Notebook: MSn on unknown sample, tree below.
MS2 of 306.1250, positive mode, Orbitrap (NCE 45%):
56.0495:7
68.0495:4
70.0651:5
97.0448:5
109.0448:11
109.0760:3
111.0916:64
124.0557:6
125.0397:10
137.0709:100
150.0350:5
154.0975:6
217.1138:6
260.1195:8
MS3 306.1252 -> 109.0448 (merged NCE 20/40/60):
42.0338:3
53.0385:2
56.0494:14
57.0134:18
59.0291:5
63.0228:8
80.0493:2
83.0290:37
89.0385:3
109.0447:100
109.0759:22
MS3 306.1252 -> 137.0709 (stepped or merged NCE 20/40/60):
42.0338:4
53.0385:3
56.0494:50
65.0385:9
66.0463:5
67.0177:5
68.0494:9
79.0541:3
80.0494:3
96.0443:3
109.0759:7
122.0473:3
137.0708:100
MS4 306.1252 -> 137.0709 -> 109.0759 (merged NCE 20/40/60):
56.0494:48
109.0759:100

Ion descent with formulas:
C15H17FN3O3+ -(C8H11N3O3)-> C7H6F+
C15H17FN3O3+ -(C8H8FNO2)-> C7H9N2O+ -(CO)-> C6H9N2+
Adduct: [M+H]+
Formula: C15H16FN3O3
Smiles: c1(C(=O)NC(C(=O)O)c2ccccc2F)c(C)nn(C)c1C
